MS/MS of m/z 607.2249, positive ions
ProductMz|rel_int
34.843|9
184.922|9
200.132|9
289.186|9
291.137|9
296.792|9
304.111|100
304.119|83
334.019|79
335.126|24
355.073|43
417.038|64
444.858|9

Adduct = [2M+H]+
Formula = C14H16F3NO3
Rdbe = 6
Instrument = Bruker timsTOF Pro 2
Collision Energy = 40 eV
Ccs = 228.1
